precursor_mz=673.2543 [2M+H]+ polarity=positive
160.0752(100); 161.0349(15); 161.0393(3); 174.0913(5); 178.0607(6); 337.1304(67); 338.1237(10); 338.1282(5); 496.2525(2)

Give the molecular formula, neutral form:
C18H16N4O3
Resolved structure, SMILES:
O=C(NC1CC(=O)N(c2ccccc2)C1)c1ccc2[nH]c(=O)[nH]c2c1
Instrument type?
Bruker timsTOF Pro 2
CE:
40 eV
CCS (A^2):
259.4
